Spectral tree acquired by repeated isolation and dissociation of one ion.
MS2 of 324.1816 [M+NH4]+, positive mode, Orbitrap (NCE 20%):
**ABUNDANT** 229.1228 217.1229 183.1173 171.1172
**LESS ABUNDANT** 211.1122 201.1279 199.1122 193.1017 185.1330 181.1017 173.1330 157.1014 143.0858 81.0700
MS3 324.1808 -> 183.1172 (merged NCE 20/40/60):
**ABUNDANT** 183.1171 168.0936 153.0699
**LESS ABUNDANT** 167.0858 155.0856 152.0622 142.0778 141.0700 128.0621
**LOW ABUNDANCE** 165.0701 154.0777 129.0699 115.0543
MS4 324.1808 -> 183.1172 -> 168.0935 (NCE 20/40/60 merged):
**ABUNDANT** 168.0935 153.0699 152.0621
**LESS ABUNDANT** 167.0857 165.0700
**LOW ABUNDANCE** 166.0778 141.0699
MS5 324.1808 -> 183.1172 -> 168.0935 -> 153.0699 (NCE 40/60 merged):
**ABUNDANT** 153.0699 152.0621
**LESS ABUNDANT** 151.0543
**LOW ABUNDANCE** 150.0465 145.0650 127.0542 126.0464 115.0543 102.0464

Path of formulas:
C17H26NO5+ -(C3H11NO5)-> C14H15+ -(CH3)-> C13H12+ -(CH3)-> C12H9+
Formula	C17H22O5
Class	Terpene lactones
Np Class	Terpenoids; Sesquiterpenoids
Smiles	C=C1C(=O)OC2C=C(COC(C)=O)CCC=C(CO)CCC12
Name	Perymeniolide
Main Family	Asteraceae
